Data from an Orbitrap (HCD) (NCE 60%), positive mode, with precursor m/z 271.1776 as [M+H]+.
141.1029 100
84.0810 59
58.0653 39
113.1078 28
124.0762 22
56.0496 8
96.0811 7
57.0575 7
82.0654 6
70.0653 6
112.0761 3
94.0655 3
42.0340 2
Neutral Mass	270.1692
Formula	C12H22N4O3
Precursor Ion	C12H23N4O3+
Fragments	141.1029 C7H13N2O+; 124.0762 C7H10NO+; 113.1078 C6H13N2+; 84.0810 C5H10N+; 58.0653 C3H8N+
Diagnostic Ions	70.0653 = pyrrolinium (proline/pyrrolidine immonium)
Groups	amide; lactam; imide; tertiary amine; urea
Smiles	CC(C)NC(=O)NC(=O)C(C)N(C)C1CCNC1=O
